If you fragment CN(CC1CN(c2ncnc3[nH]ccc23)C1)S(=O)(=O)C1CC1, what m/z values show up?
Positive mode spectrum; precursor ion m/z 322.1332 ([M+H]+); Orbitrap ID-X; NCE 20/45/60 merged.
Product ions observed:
146.0712:20 147.0664:179 158.0711:52 159.0664:358 173.0821:540 174.0899:172 322.1333:999
